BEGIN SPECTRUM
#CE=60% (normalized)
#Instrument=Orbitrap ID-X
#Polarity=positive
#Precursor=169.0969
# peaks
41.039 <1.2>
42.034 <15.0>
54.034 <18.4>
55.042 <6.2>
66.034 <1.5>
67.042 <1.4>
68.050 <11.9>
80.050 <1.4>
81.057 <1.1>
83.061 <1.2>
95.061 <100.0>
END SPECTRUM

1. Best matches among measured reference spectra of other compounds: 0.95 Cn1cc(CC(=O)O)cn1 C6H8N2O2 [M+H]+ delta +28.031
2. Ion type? [M+H]+
3. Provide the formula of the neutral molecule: C8H12N2O2
4. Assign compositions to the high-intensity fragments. 95.061 C5H7N2+
5. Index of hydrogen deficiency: 4
6. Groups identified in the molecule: carboxylic acid, pyrazole
7. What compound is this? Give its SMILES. CC(Cc1cnn(C)c1)C(=O)O
